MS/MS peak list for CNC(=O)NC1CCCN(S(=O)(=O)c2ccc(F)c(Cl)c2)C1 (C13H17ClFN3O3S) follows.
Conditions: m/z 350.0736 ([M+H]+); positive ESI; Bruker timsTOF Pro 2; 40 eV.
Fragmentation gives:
- tall [>30%]: 128.9907	192.9527	276.0266
- medium [5-30%]: 156.9970	221.9799
- short [<5%]: 83.0734
